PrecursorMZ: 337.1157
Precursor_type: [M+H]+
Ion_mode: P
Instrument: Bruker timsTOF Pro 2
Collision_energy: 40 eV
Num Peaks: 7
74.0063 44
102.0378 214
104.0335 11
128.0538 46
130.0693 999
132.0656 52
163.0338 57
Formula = C15H20N4OS2
Smiles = CC(C(=O)N1CCc2c(sc(N)c2C#N)C1)N1CCSCC1
